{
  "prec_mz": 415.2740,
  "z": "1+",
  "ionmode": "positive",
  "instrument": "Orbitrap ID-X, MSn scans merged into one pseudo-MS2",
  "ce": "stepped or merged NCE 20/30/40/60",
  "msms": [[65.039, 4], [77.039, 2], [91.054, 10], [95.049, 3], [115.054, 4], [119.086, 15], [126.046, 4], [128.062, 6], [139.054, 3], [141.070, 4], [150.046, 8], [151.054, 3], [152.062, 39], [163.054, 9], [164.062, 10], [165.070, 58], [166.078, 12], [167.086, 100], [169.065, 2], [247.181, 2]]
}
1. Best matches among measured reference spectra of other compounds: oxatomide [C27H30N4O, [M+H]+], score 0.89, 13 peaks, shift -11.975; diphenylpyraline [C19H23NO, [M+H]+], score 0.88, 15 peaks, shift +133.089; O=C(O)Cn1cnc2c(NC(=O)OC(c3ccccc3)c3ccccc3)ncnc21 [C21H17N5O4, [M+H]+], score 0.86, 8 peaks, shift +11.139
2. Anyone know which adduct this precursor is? [M+H]+
3. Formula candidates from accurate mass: C18H32F2N8O (0.0 ppm), C20H35F5N2O (-0.6 ppm), C28H34N2O (-0.9 ppm), C20H36ClFN6 (-1.6 ppm), C14H39N8O2PS (+3.1 ppm); 26 CHNOPSFCl formulas within 5 ppm
4. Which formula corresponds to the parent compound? C28H34N2O
5. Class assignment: Diphenylmethanes
6. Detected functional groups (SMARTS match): tertiary amine, benzene ring, piperazine
7. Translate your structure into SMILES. c1ccc(CCCN2CCN(CCOC(c3ccccc3)c3ccccc3)CC2)cc1
